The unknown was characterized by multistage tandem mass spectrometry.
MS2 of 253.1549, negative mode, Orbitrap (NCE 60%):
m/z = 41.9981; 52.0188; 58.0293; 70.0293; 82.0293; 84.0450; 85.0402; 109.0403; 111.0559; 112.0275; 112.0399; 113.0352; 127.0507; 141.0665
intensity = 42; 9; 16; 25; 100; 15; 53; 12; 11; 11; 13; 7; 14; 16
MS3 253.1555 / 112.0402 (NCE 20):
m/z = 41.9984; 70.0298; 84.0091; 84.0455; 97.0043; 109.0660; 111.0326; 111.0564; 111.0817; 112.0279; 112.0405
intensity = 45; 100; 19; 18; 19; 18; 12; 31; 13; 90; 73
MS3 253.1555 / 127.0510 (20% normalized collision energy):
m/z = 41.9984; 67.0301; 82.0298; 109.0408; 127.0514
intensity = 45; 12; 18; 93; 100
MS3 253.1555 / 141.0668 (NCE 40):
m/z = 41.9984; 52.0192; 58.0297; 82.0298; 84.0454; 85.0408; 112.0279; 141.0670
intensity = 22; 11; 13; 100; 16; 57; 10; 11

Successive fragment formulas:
C13H21N2O3-, minus C8H15NO gives C5H6NO2-
C13H21N2O3-, minus C8H14O gives C5H7N2O2-
C13H21N2O3-, minus C7H12O gives C6H9N2O2-
1. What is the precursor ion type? [M-H]-
2. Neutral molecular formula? C13H22N2O3
3. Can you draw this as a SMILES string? C1CC(C(=O)NCC2(O)CCCC(C)C2)NC1=O
